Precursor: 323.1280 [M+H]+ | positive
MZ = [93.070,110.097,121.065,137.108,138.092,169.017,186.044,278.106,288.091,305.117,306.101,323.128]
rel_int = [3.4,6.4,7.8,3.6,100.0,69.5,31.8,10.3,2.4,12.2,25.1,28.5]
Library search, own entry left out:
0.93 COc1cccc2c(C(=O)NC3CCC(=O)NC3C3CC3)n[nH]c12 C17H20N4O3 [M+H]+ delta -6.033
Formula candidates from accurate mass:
C7H21Cl2FN8O (+2.4 ppm), C15H19ClN4O2 (+3.3 ppm), C13H15FN6O3 (+5.5 ppm), C11H21F3O7 (-10.0 ppm); 59 CHNOPSFCl formulas within 10 ppm
Which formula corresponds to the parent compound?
C15H19ClN4O2
Elemental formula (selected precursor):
C15H20ClN4O2+
Which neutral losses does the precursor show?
H3N (ammonia) to 306.101; H2O (water) to 305.117
What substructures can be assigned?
amide, lactam, pyrazole, aryl chloride
Report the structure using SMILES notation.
O=C1CCC(NC(=O)c2[nH]nc(C3CC3)c2Cl)C(C2CC2)N1
Which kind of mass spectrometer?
Bruker timsTOF Pro 2
Energy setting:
20 eV
CCS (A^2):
181.4
